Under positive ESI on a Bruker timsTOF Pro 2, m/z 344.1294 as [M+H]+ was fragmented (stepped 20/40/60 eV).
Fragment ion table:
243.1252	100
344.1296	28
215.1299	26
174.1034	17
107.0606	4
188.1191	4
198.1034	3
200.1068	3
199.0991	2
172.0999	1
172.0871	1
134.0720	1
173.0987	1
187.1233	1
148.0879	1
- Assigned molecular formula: C15H17N7OS
- Enter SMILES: Cc1cc(C)nc(-n2nc(C)c(CC(=O)Nc3nncs3)c2C)n1
